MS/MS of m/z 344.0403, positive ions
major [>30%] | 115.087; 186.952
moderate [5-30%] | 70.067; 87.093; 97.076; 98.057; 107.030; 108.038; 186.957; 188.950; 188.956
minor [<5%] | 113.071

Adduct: [M+H]+
Formula: C13H15BrFN3O2
Fragments: 186.957 C7H5BrF+, 115.087 C5H11N2O+, 108.038 C7H5F+, 107.030 C7H4F+, 97.076 C5H9N2+, 87.093 C4H11N2+, 70.067 C4H8N+
Groups: lactam, urea, benzene ring, aryl fluoride, aryl bromide
Smiles: CN1CCC(NC(=O)NCc2cc(F)cc(Br)c2)C1=O
Name: 1-[(3-bromo-5-fluorophenyl)methyl]-3-(1-methyl-2-oxopyrrolidin-3-yl)urea
Instrument: Bruker timsTOF Pro 2
Collision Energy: 60 eV
Ccs: 169.6
